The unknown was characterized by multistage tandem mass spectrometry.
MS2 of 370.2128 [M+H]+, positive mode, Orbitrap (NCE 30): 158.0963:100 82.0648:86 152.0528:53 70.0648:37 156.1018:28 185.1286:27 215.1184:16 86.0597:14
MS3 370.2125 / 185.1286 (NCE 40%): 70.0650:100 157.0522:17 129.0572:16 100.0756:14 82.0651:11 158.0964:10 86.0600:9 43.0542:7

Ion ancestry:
C21H28N3O3+, minus C12H11NO gives C9H17N2O2+
{"formula": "C21H27N3O3", "smiles": "CCc1cccc2c(CC(=O)N3CCC4(CC3)NC(=O)C(CC)O4)c[nH]c12"}
